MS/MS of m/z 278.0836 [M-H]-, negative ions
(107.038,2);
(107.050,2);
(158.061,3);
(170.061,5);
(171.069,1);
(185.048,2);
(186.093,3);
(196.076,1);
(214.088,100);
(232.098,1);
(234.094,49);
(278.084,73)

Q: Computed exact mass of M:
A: 279.0907
Q: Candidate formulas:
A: C14H14FNO4 (+0.7 ppm), C8H18N5O2PS (-3.6 ppm), C11H14N5O2P (+8.5 ppm), C12H22ClNS2 (+9.5 ppm); 29 CHNOPSFCl formulas within 10 ppm
Q: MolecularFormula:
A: C14H14FNO4
Q: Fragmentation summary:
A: 234.094 C13H13FNO2-, 214.088 C13H12NO2-, 186.093 C12H12NO-
Q: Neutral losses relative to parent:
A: CO2 (carbon dioxide) to 234.094
Q: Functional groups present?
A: carboxylic acid, amide, benzene ring, aryl fluoride
Q: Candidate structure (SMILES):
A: O=C(O)c1ccc(NC(=O)C2CC3CCC2O3)c(F)c1
Q: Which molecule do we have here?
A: 3-fluoro-4-{7-oxabicyclo[2.2.1]heptane-2-amido}benzoic acid
Q: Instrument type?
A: Bruker timsTOF Pro 2
Q: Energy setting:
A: 20/40/60 eV combined
Q: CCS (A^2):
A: 169.6
